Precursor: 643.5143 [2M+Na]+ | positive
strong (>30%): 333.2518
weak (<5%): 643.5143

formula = C18H34N2O2
fragments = 333.2518 C18H34N2NaO2+
instrument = Bruker timsTOF Pro 2
collision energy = 20 eV
ccs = 255.6
